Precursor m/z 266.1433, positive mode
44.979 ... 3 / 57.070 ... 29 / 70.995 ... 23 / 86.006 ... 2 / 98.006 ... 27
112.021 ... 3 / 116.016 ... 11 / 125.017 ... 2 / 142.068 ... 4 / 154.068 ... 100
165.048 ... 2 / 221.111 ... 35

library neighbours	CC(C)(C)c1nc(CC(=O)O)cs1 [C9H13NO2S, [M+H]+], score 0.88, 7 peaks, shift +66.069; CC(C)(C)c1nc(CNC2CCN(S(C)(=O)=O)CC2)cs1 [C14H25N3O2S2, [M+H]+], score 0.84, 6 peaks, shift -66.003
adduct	[M+H]+
neutral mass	265.1361
formula	C12H19N5S
name	1-{1-[(2-tert-butyl-1,3-thiazol-4-yl)methyl]-1H-1,2,3-triazol-4-yl}ethan-1-amine
smiles	CC(N)c1cn(Cc2csc(C(C)(C)C)n2)nn1
instrument	Orbitrap ID-X
collision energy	NCE 15/20/60 merged
